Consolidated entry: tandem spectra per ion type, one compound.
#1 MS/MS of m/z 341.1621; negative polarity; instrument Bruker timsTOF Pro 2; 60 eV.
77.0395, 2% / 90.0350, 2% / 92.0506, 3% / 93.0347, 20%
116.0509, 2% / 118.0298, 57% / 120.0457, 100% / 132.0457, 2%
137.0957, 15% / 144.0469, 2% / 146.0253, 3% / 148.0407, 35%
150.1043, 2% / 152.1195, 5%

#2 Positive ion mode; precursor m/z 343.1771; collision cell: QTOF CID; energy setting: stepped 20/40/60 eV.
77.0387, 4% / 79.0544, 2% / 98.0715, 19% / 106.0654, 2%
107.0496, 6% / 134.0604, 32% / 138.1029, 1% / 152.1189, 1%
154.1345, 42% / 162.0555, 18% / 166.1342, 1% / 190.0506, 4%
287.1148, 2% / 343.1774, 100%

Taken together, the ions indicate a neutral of 342.1694 from 341.1621 as [M-H]-, 342.1698 from 343.1771 as [M+H]+.
formula: C18H22N4O3
fragments: from the [M+H]+ precursor, 162.0555 C9H8NO2+; 154.1345 C8H16N3+; 134.0604 C8H8NO+; 107.0496 C7H7O+; 98.0715 C4H8N3+
smiles: Cn1nc(C(C)(C)C)cc1NC(=O)CN1C(=O)COc2ccccc21
